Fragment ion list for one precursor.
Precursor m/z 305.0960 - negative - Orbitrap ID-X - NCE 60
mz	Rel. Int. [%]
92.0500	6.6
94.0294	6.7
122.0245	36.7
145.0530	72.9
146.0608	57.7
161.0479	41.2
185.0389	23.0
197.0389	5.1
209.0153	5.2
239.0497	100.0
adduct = [M-H]-
formula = C15H18N2O3S
smiles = CNS(=O)(=O)c1ccc(NC(=O)C2CC3C=CC2C3)cc1
